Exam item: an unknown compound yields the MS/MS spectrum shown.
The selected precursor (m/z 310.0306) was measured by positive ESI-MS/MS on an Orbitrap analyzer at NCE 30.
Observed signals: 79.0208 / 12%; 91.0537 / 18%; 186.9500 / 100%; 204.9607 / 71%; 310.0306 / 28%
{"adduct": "[M+H]+", "formula": "C11H12BrN5O", "groups": "amide; pyrazole; pyrimidine; aryl bromide", "smiles": "c1(C(=O)Nc2nc(C)cc(C)n2)nn(C)cc1Br"}
